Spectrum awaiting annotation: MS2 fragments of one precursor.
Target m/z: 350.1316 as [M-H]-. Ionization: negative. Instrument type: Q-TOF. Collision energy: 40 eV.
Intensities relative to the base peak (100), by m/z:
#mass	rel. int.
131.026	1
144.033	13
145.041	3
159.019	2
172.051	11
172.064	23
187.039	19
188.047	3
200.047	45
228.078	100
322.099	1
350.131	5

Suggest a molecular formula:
C20H18FN3O2
Detected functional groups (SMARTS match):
amide, benzene ring, imidazole, aryl fluoride
Resolved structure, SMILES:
O=C(c1ccc2c(c1)[nH]c(=O)n2C1CC1)N1CC(c2ccc(F)cc2)C1
